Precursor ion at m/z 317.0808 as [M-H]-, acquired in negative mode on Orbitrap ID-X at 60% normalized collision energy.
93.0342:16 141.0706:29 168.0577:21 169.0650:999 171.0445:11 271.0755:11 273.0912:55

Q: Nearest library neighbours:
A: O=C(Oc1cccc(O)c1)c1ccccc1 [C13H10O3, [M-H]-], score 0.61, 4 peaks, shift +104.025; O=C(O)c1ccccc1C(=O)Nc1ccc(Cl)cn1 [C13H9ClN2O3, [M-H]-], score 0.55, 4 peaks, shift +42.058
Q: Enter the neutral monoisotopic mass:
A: 318.0892
Q: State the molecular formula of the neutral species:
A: C20H14O4
Q: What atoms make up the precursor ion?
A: C20H13O4-
Q: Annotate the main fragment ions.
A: 273.0912 C19H13O2-, 169.0650 C12H9O-
Q: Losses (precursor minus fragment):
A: CO2 (carbon dioxide) to 273.0912
Q: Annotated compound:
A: Fendizoic acid
Q: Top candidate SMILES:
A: O=C(O)c1ccccc1C(=O)c1ccc(O)c(-c2ccccc2)c1
